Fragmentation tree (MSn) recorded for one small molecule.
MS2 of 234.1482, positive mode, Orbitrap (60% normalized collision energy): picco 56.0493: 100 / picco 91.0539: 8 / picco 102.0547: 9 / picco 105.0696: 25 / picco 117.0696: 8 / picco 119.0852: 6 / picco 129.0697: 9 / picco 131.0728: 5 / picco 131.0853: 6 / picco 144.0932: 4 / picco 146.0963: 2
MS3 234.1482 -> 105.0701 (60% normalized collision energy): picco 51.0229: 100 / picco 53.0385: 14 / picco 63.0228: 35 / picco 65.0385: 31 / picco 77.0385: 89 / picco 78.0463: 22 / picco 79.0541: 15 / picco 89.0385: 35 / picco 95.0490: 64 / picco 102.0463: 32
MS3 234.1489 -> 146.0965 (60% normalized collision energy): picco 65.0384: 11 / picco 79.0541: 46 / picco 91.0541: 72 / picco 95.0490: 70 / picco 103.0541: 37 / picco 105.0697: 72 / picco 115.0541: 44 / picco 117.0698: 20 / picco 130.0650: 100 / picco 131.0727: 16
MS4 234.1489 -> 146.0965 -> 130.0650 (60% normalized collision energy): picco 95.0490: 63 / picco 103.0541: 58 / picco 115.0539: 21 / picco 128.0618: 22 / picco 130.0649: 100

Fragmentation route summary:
C14H20NO2+ -(C6H11NO2)-> C8H9+
C14H20NO2+ -(C4H8O2)-> C10H12N+ -(CH4)-> C9H8N+
1. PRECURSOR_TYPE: [M+H]+
2. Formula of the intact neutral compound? C14H19NO2
3. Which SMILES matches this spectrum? Cc1ccccc1C1CC(C)N(CC(=O)O)C1
